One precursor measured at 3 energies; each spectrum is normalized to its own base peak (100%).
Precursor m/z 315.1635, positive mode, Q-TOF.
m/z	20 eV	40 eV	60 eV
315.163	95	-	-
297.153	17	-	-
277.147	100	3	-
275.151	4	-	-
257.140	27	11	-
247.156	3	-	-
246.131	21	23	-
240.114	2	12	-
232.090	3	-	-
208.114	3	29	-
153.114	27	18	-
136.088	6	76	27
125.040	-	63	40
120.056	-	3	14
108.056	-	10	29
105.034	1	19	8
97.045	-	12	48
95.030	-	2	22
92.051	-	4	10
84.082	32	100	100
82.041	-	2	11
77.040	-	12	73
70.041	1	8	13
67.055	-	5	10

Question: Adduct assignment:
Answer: [M+H]+
Question: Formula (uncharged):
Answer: C14H20F2N4O2
Question: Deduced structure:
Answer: [nH]1cnc(C2CCCCN2C(=O)C(F)(F)C2(O)CCCC2)n1
